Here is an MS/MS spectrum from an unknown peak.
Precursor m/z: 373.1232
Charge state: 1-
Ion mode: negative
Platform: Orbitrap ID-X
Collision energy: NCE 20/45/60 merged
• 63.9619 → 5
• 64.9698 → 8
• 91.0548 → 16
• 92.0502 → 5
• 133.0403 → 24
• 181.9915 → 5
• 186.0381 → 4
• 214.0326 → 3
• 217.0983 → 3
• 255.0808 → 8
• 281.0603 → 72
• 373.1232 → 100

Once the [M-H]- adduct is accounted for, M = 373.1232 + 1.0073 = 374.1305 Da.
56 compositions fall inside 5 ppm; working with C19H22N2O4S (+1.2 ppm; RDBE 10).
Identify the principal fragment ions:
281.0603 C12H13N2O4S-, loss of toluene (C7H8)
255.0808 C11H15N2O3S-, loss of C8H6O
181.9915 C7H4NO3S-, loss of C12H17NO
92.0502 C6H6N-, loss of C13H15NO4S
91.0548 C7H7-, loss of C12H14N2O4S
64.9698 HO2S-, loss of C19H20N2O2
63.9619 O2S-, loss of C19H21N2O2
In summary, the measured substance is C1(CNS(=O)(=O)c2ccc(NC(=O)Cc3ccccc3)cc2)CCCO1, of composition C19H22N2O4S.
